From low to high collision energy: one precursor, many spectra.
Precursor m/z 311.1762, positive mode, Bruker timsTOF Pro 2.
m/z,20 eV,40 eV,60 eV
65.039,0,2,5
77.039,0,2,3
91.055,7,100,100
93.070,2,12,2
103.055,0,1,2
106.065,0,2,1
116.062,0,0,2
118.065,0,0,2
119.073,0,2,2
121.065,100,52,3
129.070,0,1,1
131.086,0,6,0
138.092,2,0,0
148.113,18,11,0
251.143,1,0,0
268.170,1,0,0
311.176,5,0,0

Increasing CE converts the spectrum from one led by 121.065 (C8H9O+) to one led by 91.055 (C7H7+).
PRECURSOR_TYPE: [M+H]+. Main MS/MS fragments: 148.113 C10H14N+; 121.065 C8H9O+; 93.070 C7H9+; 91.055 C7H7+. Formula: C19H22N2O2. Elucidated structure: COc1ccccc1CNC(=O)NCC1(c2ccccc2)CC1.
